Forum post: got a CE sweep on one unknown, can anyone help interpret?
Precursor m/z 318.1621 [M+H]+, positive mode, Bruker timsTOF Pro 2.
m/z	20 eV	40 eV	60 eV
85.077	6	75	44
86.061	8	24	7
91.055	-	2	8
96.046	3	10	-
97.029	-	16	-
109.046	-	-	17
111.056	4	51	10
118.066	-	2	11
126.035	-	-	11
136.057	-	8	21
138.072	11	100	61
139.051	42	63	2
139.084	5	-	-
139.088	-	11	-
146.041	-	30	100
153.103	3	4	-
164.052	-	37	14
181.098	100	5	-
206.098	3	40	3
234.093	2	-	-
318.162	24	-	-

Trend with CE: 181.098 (C9H13N2O2+) dominant early, 146.041 (C9H5FN+) dominant late.
{"formula": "C17H20FN3O2", "smiles": "c12ccc(F)cc1N(C(=O)CCCc1nc(CCC)no1)CC2"}
